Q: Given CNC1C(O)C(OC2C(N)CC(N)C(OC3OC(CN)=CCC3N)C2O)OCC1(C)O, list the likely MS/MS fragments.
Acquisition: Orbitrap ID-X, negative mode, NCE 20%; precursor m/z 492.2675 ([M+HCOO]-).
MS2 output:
Mass	rel. int. (%)	Ion
44.9976	66.5	CHO2-
102.0552	12.9
287.1709	20.9
446.2605	100.0	C19H36N5O7-
